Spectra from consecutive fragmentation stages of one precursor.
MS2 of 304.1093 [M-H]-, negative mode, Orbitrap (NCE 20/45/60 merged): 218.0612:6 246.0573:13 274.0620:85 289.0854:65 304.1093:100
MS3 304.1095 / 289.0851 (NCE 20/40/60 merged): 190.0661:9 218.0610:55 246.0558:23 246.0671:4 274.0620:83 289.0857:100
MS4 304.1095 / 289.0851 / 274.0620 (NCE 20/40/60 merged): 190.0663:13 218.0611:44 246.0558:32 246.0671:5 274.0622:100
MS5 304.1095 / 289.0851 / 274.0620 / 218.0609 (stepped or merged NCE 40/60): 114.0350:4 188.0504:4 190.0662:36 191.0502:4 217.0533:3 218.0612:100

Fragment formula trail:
C18H14N3O2-, minus CH3 gives C17H11N3O2-, minus CH3 gives C16H8N3O2-, minus CN2O gives C15H8NO-
FORMULA: C18H15N3O2
SMILES: COc1ccc(-c2n[nH]c3c2cnc2ccc(OC)cc23)cc1
